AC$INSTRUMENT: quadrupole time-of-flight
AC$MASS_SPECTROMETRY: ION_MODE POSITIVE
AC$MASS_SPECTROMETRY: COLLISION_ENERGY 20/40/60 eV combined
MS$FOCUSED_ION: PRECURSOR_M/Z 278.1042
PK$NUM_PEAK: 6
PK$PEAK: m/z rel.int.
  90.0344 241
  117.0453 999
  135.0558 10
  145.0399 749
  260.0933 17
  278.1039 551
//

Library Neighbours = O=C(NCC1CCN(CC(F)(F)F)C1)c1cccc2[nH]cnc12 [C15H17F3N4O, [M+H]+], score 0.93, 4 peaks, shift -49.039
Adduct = [M+H]+
Formula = C15H11N5O
Fragments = 145.0399 C8H5N2O+; 117.0453 C7H5N2+
Groups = amide; benzene ring; imidazole; pyrimidine
Smiles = O=C(Nc1nc2ccccc2[nH]1)c1cc2cccn2cn1
